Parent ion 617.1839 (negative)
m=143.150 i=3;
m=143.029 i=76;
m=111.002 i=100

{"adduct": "[2M-H]-", "formula": "C14H16FN3O2S", "precursor_ion": "C28H31F2N6O4S2-", "rdbe": "8", "smiles": "COCc1csc(NC(=O)NCCc2ccccc2F)n1", "instrument": "Bruker timsTOF Pro 2", "collision_energy": "60 eV", "ccs": "230.7"}
